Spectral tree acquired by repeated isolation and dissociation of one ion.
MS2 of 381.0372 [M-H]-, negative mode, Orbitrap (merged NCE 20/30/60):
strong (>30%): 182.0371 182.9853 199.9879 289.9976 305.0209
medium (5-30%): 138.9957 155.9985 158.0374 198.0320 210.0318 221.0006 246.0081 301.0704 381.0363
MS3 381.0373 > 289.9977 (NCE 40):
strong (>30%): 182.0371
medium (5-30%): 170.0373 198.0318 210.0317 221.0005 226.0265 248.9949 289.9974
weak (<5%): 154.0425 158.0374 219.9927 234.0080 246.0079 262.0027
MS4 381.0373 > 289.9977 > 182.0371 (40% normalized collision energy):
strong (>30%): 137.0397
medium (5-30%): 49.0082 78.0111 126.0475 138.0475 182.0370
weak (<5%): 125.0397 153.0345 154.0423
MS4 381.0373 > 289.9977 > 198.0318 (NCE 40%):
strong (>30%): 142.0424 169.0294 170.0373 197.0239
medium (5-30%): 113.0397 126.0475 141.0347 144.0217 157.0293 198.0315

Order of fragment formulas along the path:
C17H14ClO8- -(C3H7O3)-> C14H7ClO5-
Best-fit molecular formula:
C17H15ClO8
What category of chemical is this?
Diphenylethers
Tentative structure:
COC(=O)c1cc(O)cc(OC)c1Oc1c(Cl)c(C)cc(O)c1C(=O)O
Record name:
3-chloro-6-hydroxy-2-(4-hydroxy-2-methoxy-6-methoxycarbonylphenoxy)-4-methylbenzoic acid
